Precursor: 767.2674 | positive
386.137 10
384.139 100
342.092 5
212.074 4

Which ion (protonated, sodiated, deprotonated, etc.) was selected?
[2M+H]+
Give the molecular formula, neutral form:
C20H21N3O3S
Molecular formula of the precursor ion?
C40H43N6O6S2+
Main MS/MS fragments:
212.074 C10H14NO2S+
What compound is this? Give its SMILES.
CC(C)NS(=O)(=O)c1cccc(CNC(=O)c2ccc3ccccc3n2)c1
Which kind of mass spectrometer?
Bruker timsTOF Pro 2
Energy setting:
40 eV
Collision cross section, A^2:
254.6
